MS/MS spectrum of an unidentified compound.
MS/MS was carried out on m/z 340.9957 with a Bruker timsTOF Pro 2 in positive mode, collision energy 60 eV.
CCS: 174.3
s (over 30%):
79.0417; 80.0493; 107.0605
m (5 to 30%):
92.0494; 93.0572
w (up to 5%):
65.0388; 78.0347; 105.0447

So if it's [M+H]+, the molecule itself is 340.9957 - 1.0073 = 339.9884 Da.
Elemental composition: C13H13BrN2O2S, +0.9 ppm, RDBE 8.
Formulas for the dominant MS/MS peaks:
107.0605 C6H7N2+, loss of C7H7BrO2S
93.0572 C6H7N+, loss of C7H7BrNO2S
92.0494 C6H6N+, loss of C7H8BrNO2S
80.0493 C5H6N+, loss of C8H8BrNO2S
79.0417 C5H5N+, loss of C8H9BrNO2S
On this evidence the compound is 3-bromo-5-methyl-N-[(pyridin-3-yl)methyl]benzene-1-sulfonamide (C13H13BrN2O2S), SMILES Cc1cc(Br)cc(S(=O)(=O)NCc2cccnc2)c1.
